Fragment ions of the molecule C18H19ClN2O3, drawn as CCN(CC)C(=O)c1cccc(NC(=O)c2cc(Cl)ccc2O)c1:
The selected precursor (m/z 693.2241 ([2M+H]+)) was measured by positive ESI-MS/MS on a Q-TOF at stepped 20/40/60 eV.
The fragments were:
120.045 7
193.134 50
274.027 12
347.116 100
Ion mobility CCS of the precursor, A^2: 253.3
